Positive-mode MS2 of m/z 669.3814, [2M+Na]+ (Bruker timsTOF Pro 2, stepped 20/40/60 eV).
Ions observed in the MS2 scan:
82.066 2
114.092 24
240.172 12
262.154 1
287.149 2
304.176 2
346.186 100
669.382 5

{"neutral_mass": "323.1957", "formula": "C15H25N5O3", "fragments": "114.092 C6H12NO+", "name": "1-[(2S,4S)-4-methoxy-1-methylpyrrolidine-2-carbonyl]-4-[(5-methyl-1,2,4-oxadiazol-3-yl)methyl]piperazine", "smiles": "COC1CC(C(=O)N2CCN(Cc3noc(C)n3)CC2)N(C)C1"}
